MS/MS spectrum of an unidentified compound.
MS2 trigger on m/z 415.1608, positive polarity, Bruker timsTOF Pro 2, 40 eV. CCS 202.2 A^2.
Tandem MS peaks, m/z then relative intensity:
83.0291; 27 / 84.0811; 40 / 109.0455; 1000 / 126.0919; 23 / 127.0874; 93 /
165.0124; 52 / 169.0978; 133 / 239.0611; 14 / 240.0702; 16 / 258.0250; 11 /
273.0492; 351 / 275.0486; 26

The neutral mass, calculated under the [M+H]+ assumption, is 415.1608 - 1.0073 = 414.1535 Da.
Of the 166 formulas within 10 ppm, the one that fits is C21H23FN4O2S (+2.3 ppm, RDBE 12).
Peak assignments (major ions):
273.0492 C14H10FN2OS+, loss of C7H14N2O
169.0978 C8H13N2O2+, loss of C13H11FN2S
127.0874 C6H11N2O+, loss of C15H13FN2OS
109.0455 C7H6F+, loss of C14H18N4O2S; fluorobenzyl
84.0811 C5H10N+, loss of C16H14FN3O2S; tetrahydropyridinium (piperidine type)
Annotated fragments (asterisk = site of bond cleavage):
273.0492 *C(=O)c1cc2c(C)nn(Cc3ccc(F)cc3)c2s1
169.0978 *C(=O)N1CCCC(NC(C)=O)C1
109.0455 *Cc1ccc(F)cc1
84.0811 *C1CCCN(*)C1
The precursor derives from N-(1-{1-[(4-fluorophenyl)methyl]-3-methyl-1H-thieno[2,3-c]pyrazole-5-carbonyl}piperidin-3-yl)acetamide (C21H23FN4O2S), SMILES CC(=O)NC1CCCN(C(=O)c2cc3c(C)nn(Cc4ccc(F)cc4)c3s2)C1.
